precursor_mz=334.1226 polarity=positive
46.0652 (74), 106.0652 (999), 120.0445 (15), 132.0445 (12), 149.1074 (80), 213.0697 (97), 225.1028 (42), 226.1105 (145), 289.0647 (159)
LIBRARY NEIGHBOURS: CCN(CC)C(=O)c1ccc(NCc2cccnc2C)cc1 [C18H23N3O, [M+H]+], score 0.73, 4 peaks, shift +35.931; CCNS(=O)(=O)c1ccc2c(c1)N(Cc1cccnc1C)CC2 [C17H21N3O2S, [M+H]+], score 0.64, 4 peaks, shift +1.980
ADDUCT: [M+H]+
FORMULA: C16H19N3O3S
PRECURSOR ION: C16H20N3O3S+
FRAGMENTS: 289.0647 C14H13N2O3S+; 226.1105 C14H14N2O+; 106.0652 C7H8N+
NEUTRAL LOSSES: C2H7N (dimethylamine or ethylamine) to 289.0647
SMILES: N(CC(=O)Nc1ccccc1)(c1ccccc1)S(=O)(=O)N(C)C
INSTRUMENT: Orbitrap ID-X
COLLISION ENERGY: NCE 20%
